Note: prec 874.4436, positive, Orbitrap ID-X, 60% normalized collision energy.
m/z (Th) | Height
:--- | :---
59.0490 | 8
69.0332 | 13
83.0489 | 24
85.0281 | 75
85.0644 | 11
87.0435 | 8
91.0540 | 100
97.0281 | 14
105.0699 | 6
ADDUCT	[M+NH4]+
FORMULA	C42H64O18
SMILES	C=C1C(C2=CC(=O)OC2)CCC2(O)C1CC1C2CCC2CC(OC3OC(C)C(OC4OC(COC5OC(CO)C(O)C(O)C5O)C(O)C(O)C4O)C(OC)C3O)CCC21C
MAIN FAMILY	Apocynaceae
